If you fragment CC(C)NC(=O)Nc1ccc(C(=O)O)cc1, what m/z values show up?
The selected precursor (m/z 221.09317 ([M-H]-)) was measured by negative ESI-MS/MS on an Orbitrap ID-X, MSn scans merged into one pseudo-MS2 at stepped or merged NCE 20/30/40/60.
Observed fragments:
peak_mz  norm. int.  assignment
221.09268  18  C11H13N2O3-
177.10295  40  C10H13N2O-
136.04017  11  C7H6NO2-
92.05036  100  C6H6N-
65.03946  3
